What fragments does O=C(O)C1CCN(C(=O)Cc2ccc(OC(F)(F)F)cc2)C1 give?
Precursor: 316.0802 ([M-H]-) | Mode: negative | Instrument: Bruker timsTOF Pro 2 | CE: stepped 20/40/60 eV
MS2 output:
# High (> 30 %)
114.056 [C5H8NO2-]
# Mid (5–30 %)
84.990 [CF3O-],201.017 [C9H4F3O2-],316.080 [C14H13F3NO4-]
Collision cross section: 180.9
